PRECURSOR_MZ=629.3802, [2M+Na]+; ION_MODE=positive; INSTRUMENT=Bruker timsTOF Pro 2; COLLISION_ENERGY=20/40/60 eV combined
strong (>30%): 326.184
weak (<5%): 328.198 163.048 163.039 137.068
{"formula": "C17H25N3O2", "fragments": "326.184 C17H25N3NaO2+, 163.048 C6H8N2NaO2+", "rdbe": "7", "smiles": "CCC(Cc1ccc(C)cc1)NC(=O)NC1CCN(C)C1=O"}
